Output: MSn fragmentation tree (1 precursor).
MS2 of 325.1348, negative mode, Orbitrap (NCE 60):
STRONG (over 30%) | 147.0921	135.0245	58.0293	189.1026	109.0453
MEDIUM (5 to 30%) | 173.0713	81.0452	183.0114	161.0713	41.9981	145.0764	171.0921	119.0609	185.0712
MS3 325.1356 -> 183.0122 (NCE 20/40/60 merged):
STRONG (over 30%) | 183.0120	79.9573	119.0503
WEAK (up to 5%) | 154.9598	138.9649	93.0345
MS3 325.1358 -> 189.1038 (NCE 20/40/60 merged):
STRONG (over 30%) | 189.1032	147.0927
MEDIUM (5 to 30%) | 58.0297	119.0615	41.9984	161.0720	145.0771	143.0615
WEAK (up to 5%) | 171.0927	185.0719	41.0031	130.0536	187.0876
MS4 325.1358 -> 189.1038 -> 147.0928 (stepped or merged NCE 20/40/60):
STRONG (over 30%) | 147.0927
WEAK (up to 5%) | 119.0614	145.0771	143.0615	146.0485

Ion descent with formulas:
C19H18FN2O2- -(C8H5FO)-> C11H13N2O- -(C2H2O)-> C9H11N2-
adduct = [M-H]-
formula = C19H19FN2O2
smiles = C1CCc2c(NC(C)=O)cccc2N1C(=O)Cc1cccc(F)c1
